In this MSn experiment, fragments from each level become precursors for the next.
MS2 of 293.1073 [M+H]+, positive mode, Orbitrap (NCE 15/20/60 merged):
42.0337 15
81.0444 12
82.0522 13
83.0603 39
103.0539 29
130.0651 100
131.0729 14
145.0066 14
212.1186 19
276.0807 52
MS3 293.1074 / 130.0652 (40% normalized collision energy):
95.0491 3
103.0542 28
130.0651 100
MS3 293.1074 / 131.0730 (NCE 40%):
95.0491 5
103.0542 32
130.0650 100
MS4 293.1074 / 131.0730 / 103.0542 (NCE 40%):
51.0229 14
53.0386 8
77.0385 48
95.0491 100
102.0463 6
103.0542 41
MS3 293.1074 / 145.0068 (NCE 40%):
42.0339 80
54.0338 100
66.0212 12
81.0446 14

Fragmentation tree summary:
C13H17N4O2S+, minus C4H9N3O2S gives C9H8N+
C13H17N4O2S+, minus C4H8N3O2S gives C9H9N+, minus CH2N gives C8H7+
C13H17N4O2S+, minus C9H12N2 gives C4H5N2O2S+
Which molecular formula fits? C13H16N4O2S. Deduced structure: Cn1cnc(S(=O)(=O)NC2Cc3ccccc3C2N)c1.
